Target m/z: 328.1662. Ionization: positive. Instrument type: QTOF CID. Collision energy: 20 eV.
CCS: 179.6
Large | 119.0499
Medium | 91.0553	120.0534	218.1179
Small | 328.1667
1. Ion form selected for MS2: [M+H]+
2. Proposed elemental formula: C18H21N3O3
3. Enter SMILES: Cc1cccc(C(=O)N2CCOC(C)C2c2nc(C3CC3)no2)c1
